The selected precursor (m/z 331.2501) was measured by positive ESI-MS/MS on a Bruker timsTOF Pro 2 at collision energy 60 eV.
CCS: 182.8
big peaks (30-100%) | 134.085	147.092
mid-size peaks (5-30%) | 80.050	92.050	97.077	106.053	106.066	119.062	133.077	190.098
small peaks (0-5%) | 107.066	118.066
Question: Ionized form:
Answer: [M+H]+
Question: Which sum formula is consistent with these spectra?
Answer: C19H30N4O
Question: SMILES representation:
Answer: CC(C1CCCCC1)N(C)C(=O)NCCc1cnc(C2CC2)nc1
